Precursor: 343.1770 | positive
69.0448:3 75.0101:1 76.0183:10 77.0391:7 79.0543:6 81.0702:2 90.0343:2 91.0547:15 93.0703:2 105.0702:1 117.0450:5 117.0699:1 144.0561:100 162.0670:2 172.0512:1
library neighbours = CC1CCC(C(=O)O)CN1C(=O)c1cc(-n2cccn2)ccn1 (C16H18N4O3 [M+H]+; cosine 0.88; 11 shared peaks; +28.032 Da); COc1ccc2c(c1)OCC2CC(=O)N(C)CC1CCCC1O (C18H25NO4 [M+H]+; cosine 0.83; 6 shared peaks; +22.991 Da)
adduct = [M+H]+
formula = C18H22N4O3
fragments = 144.0561 C8H6N3+, 91.0547 C7H7+, 79.0543 C6H7+, 77.0391 C6H5+, 76.0183 C5H2N+
name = N-({1,8-dioxaspiro[4.5]decan-2-yl}methyl)-4-(1H-pyrazol-1-yl)pyridine-2-carboxamide
smiles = c1ccn(-c2ccnc(C(=O)NCC3CCC4(CCOCC4)O3)c2)n1
instrument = Bruker timsTOF Pro 2
collision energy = 60 eV
ccs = 183.0
